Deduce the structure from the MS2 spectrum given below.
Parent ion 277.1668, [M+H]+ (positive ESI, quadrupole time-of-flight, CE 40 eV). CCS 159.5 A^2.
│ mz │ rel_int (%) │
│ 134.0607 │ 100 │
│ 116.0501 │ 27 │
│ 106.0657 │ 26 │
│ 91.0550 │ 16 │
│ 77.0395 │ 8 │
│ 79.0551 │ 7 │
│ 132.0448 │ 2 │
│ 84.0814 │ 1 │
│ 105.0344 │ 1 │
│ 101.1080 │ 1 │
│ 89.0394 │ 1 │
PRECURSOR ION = C14H21N4O2+
FRAGMENTS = 134.0607 C8H8NO+; 116.0501 C8H6N+; 106.0657 C7H8N+; 91.0550 C7H7+; 77.0395 C6H5+
DIAGNOSTIC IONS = 77.0395 = phenyl
FORMULA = C14H20N4O2
RDBE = 7
SMILES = CNc1ccccc1C(=O)N1CCC(NC(N)=O)CC1
